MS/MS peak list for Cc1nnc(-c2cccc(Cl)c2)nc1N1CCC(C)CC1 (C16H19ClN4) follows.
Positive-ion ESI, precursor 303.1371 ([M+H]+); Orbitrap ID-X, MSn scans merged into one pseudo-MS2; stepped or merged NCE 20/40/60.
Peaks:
BIG PEAKS [above 30% of base peak] at m/z 303.137 [C16H20ClN4+].
MID-SIZE PEAKS [5-30%] at m/z 55.054 [C4H7+] / 75.023 [C6H3+] / 98.096 [C6H12N+] / 125.107 / 138.010 / 179.037 / 233.059 [C11H10ClN4+].
SMALL PEAKS [below 5%] at m/z 56.049 [C3H6N+] / 129.010 / 139.006 / 171.079 [C10H9N3+] / 206.048 [C10H9ClN3+] / 221.059 [C10H10ClN4+].
